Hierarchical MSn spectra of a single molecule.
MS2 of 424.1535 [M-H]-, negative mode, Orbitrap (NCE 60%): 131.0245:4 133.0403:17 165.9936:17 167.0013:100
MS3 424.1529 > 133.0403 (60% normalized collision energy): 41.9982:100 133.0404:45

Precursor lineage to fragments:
C22H23ClN5O2- -(C15H18ClN3O)-> C7H5N2O-
Formula: C22H24ClN5O2
Smiles: O=c1[nH]c2ccccc2n1CCCN1CCC(n2c(=O)[nH]c3cc(Cl)ccc32)CC1
Name: domperidone
